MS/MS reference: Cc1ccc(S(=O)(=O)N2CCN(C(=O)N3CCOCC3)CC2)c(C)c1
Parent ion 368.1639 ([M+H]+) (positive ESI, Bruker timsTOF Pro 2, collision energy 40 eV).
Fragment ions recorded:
70.0287;46
79.0547;3
103.0547;2
105.0702;71
114.0554;100
133.0770;2
169.0326;19
281.0963;8
